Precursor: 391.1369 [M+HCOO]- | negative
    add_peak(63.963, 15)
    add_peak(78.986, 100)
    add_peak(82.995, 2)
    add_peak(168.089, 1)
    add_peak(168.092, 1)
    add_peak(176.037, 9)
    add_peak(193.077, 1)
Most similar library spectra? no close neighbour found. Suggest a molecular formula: C15H26N2O3S2. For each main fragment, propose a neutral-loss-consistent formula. 176.037 C6H10NO3S-; 78.986 CH3O2S-; 63.963 O2S-. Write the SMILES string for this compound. CC(CCS(C)(=O)=O)NC(=O)NC(c1cccs1)C(C)(C)C. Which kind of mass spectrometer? Bruker timsTOF Pro 2. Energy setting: 40 eV. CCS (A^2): 191.0.
